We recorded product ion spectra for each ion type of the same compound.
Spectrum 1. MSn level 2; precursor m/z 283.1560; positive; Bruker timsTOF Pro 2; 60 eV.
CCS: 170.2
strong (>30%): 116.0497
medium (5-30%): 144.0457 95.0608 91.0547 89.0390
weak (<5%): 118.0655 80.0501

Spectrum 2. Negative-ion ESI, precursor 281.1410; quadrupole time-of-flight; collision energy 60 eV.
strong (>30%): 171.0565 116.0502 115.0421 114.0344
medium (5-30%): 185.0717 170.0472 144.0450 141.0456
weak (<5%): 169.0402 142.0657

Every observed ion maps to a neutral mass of 282.1487 from 283.1560 as [M+H]+, 282.1483 from 281.1410 as [M-H]-.
Q: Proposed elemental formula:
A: C16H18N4O
Q: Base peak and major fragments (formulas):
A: from the [M+H]+ precursor, 144.0457 C9H6NO+; 118.0655 C8H8N+; 116.0497 C8H6N+; 95.0608 C5H7N2+
Q: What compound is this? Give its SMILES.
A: Cn1cc(CCCNC(=O)c2ccc3cc[nH]c3c2)cn1
